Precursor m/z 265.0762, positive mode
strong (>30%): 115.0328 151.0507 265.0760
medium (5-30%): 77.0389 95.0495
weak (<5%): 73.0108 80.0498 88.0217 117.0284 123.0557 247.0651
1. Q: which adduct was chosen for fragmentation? [M+H]+
2. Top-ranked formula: C11H12N4O2S
3. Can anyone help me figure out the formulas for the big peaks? 247.0651 C11H11N4OS+; 151.0507 C7H7N2O2+; 123.0557 C6H7N2O+; 115.0328 C4H7N2S+
4. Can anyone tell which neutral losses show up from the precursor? H2O (water) to 247.0651
5. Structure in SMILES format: Cc1csc(NC(=O)c2c(C)c(C)n[nH]c2=O)n1
6. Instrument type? Bruker timsTOF Pro 2
7. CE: stepped 20/40/60 eV
8. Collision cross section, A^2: 155.2
